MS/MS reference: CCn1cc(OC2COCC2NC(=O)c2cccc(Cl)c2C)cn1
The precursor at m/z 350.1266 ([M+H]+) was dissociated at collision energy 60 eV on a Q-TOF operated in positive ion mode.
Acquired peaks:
• 153.0108 <199> C8H6ClO+
• 125.0160 <1000> C7H6Cl+
• 113.0718 <27> C5H9N2O+
• 99.0007 <81>
• 89.0397 <138> C7H5+
